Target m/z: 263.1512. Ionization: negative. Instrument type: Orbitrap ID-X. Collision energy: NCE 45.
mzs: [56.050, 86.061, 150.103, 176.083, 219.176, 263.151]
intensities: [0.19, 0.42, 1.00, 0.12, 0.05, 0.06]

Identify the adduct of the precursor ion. [M-H]-
Mass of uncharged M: 264.1586
Elemental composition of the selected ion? C13H19N4O2-
What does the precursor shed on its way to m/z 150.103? C5H7NO2
Elemental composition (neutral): C13H20N4O2
What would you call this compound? N-(2-tert-butylpyrimidin-5-yl)morpholine-4-carboxamide
Elucidated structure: CC(C)(C)c1ncc(NC(=O)N2CCOCC2)cn1
